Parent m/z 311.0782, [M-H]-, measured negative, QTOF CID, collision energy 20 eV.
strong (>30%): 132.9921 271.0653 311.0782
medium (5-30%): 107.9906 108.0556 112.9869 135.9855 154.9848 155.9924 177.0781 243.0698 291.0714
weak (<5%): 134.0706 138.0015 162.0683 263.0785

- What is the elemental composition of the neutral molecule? C13H14F2N4OS
- Canonical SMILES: Cc1nc2n(n1)CC(NC(=O)c1ccsc1C(F)F)CC2
